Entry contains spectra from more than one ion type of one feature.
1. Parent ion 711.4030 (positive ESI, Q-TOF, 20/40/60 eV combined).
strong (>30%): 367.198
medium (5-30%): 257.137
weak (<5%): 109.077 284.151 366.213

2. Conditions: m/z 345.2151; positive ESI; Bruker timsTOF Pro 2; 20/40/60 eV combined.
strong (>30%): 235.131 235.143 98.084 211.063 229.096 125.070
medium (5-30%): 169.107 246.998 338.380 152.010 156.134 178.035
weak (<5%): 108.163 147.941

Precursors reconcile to 344.2069 from 711.4030 as [2M+Na]+; 344.2078 from 345.2151 as [M+H]+.
formula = C16H24N8O
fragments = from the [M+H]+ precursor, 125.070 C6H9N2O+, 98.084 C5H10N2+
smiles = Cc1nn(C)c(C)c1C1C(NCc2nnnn2C2CC2)CC(=O)N1C
